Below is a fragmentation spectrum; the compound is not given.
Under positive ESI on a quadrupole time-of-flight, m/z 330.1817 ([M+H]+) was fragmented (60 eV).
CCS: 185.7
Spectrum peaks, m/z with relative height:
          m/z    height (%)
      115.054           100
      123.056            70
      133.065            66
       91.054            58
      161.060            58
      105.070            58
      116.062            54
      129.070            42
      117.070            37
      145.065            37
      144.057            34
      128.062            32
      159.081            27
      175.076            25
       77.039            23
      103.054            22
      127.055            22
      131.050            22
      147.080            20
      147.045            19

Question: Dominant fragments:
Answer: 161.060 C10H9O2+; 133.065 C9H9O+; 123.056 C6H7N2O+; 115.054 C9H7+; 91.054 C7H7+
Question: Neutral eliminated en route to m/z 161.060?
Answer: C8H15N3O
Question: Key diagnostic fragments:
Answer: 91.054 = benzyl/tropylium
Question: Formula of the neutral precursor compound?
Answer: C18H23N3O3
Question: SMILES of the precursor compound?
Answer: C=CCc1cc(CNC(=O)c2cnn(C)c2C)cc(OC)c1OC
Question: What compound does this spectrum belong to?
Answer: N-{[3,4-dimethoxy-5-(prop-2-en-1-yl)phenyl]methyl}-1,5-dimethyl-1H-pyrazole-4-carboxamide
